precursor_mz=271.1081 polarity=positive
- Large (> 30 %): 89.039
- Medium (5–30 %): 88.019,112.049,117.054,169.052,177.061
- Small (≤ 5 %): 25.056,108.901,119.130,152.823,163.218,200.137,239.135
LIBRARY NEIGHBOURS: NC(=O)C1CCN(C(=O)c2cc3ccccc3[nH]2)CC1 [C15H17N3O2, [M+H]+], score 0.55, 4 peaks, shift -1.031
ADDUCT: [M+H]+
FORMULA: C15H14N2O3
SMILES: COCc1ccc(C(=O)NCc2ccc(C#N)cc2)o1
INSTRUMENT: Bruker timsTOF Pro 2
COLLISION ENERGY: 60 eV
CCS: 170.2
